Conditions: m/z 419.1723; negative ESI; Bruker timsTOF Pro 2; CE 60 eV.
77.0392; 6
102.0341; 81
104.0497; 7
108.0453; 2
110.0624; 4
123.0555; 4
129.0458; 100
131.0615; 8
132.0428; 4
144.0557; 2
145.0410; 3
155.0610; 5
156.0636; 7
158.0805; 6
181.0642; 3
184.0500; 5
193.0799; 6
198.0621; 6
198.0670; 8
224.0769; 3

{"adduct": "[M+HCOO]-", "neutral_mass": "374.1743", "candidate_formulas": "C22H22N4O2 (-0.5 ppm), C13H29F2N4O2PS (+6.4 ppm), C15H31FO7S (-9.0 ppm), C11H22N10O5 (-9.0 ppm); 79 CHNOPSFCl formulas within 10 ppm", "formula": "C22H22N4O2", "precursor_ion": "C23H23N4O4-", "fragments": "131.0615 C8H7N2-, 129.0458 C8H5N2-, 104.0497 C7H6N-", "smiles": "O=C(NCc1ccccc1)C1CCN(C(=O)c2cnc3ccccc3n2)CC1"}
